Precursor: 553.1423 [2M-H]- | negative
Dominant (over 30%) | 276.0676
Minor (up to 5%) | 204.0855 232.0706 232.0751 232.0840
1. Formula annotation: C14H12FNO4
2. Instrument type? Bruker timsTOF Pro 2
3. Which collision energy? 20 eV
4. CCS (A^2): 226.0
